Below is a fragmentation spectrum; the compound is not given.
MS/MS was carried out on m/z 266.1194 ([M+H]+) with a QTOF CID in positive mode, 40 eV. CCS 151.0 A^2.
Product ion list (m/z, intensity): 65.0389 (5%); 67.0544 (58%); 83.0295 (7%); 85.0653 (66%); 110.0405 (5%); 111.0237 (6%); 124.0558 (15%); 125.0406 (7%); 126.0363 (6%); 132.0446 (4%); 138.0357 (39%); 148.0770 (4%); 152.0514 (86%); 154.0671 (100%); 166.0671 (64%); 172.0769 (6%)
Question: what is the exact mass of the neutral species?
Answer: 265.1114
Question: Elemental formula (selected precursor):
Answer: C14H17FNO3+
Question: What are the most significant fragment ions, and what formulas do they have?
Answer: 166.0671 C9H9FNO+, 154.0671 C8H9FNO+, 152.0514 C8H7FNO+, 85.0653 C5H9O+, 67.0544 C5H7+
Question: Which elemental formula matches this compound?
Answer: C14H16FNO3
Question: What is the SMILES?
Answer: O=C(C1CCCOC1)N1CCOc2cccc(F)c21
Question: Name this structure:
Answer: 5-fluoro-4-(oxane-3-carbonyl)-3,4-dihydro-2H-1,4-benzoxazine
